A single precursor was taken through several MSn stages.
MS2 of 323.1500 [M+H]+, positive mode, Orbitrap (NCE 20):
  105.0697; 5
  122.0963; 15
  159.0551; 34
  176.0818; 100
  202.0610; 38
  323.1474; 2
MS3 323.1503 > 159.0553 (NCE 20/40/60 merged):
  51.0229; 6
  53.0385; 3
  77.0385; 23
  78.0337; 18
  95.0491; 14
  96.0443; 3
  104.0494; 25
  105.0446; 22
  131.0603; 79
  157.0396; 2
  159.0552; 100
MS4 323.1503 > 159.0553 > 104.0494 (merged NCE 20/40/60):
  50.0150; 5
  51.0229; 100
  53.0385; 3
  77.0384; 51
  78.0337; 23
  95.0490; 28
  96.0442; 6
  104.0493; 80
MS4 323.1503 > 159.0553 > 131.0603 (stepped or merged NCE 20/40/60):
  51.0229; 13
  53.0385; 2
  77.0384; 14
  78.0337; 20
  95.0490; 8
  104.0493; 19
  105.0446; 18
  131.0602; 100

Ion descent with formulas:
C18H19N4O2+ -(C9H12N2O)-> C9H7N2O+ -(C2HNO)-> C7H6N+
C18H19N4O2+ -(C9H12N2O)-> C9H7N2O+ -(CO)-> C8H7N2+
1. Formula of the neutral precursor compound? C18H18N4O2
2. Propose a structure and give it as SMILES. O=C(NCCc1ccccc1)NCc1nccnc1-c1ccoc1
